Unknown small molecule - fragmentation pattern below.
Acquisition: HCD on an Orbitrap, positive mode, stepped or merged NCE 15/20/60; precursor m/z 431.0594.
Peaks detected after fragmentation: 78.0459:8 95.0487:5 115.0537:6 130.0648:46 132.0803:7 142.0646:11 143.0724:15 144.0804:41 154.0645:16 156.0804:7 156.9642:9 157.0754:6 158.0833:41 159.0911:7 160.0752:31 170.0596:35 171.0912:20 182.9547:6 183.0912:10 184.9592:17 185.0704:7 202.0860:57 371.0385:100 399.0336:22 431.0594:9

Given [M+H]+, one obtains M = 431.0594 - 1.0073 = 430.0521 Da.
Elemental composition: C20H19BrN2O4, -1.6 ppm, RDBE 12.
Annotated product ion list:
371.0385 C18H16BrN2O2+, loss of C2H4O2
202.0860 C12H12NO2+, loss of C8H8BrNO2
158.0833 C10H10N2+, loss of C10H10BrO4
144.0804 C10H10N+, loss of C10H10BrNO4
130.0648 C9H8N+, loss of C11H12BrNO4; indolylmethyl (quinolinium)
Correct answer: COC(=O)C(Cc1c[nH]c2ccccc12)NC(=O)COc1ccc(Br)cc1 with formula C20H19BrN2O4
